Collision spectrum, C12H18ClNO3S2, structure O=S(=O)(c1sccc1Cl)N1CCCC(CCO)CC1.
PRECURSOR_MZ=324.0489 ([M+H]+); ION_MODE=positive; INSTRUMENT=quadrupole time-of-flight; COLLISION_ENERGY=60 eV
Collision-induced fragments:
**Major (over 30%)** 72.985, 82.067, 96.081, 104.957, 110.097, 112.113, 116.957, 132.952, 180.918
**Moderate (5 to 30%)** 70.067, 81.070, 81.988, 83.086, 98.097, 124.113, 128.108
CCS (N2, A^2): 162.5
